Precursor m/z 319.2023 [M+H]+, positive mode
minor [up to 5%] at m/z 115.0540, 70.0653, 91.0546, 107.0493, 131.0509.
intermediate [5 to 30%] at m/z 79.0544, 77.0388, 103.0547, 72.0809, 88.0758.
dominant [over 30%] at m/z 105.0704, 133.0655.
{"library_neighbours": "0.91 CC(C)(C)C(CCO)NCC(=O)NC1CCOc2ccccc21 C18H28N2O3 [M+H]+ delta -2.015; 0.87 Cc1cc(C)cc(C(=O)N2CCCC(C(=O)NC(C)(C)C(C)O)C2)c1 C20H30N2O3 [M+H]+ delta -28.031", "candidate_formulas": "C11H26N8OS (0.0 ppm), C18H26N2O3 (+2.1 ppm), C16H31O4P (-3.1 ppm); 17 CHNOPSFCl formulas within 10 ppm", "formula": "C18H26N2O3", "diagnostic_ions": "91.0546 = benzyl/tropylium, 77.0388 = phenyl", "smiles": "CC(C)(CNC(=O)C1COc2ccccc2C1)N1CCOCC1", "instrument": "Bruker timsTOF Pro 2", "collision_energy": "60 eV", "ccs": "169.9"}
